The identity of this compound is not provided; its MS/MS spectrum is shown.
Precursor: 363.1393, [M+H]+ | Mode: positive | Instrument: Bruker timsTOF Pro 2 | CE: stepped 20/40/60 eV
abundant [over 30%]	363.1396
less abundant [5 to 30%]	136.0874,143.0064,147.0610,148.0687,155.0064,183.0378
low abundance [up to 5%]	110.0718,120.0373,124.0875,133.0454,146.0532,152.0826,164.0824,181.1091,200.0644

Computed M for [M+H]+: 363.1393 - 1.0073 = 362.1320
102 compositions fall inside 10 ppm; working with C18H20ClFN4O (+2.9 ppm; RDBE 10).
Peak-by-peak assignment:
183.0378 C10H9ClF+, loss of C8H12N4O
181.1091 C8H13N4O+, loss of C10H8ClF
164.0824 C8H10N3O+, loss of C10H11ClFN
155.0064 C8H5ClF+, loss of C10H16N4O
148.0687 C10H9F+, loss of C8H12ClN4O
147.0610 C10H8F+, loss of C8H13ClN4O
143.0064 C7H5ClF+, loss of C11H16N4O
136.0874 C7H10N3+, loss of C11H11ClFNO
110.0718 C5H8N3+, loss of C13H13ClFNO
Everything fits c1cc(C2(CNC(=O)C3CCc4nnc(C)n4C3)CC2)c(Cl)cc1F, a C18H20ClFN4O molecule.
